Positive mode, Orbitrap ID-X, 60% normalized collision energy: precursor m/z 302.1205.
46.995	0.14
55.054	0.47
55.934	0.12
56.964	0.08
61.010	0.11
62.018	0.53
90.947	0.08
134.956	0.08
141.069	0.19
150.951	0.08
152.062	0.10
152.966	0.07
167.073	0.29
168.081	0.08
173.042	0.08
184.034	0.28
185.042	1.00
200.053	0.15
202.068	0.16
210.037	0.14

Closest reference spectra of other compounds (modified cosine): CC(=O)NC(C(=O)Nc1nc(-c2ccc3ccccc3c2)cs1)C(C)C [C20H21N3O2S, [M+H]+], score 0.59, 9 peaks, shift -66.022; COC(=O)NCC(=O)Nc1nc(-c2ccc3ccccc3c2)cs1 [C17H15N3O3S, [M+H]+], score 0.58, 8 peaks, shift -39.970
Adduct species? [M+H]+
Which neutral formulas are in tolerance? C9H15N7O5 (-0.8 ppm), C17H19NO2S (-1.4 ppm), C14H17F2NO4 (+2.2 ppm); 17 CHNOPSFCl formulas within 5 ppm
What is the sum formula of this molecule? C17H19NO2S
